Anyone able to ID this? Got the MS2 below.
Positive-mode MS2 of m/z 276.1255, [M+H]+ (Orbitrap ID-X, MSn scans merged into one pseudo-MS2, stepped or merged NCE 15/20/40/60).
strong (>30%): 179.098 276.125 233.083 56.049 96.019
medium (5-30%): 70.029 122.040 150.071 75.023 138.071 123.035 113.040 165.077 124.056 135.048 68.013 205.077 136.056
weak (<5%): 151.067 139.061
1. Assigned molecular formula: C13H14FN5O
2. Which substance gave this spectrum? 1-(4-fluorophenyl)-4-(1H-1,2,3-triazole-4-carbonyl)piperazine
3. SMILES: O=C(c1cn[nH]n1)N1CCN(c2ccc(F)cc2)CC1
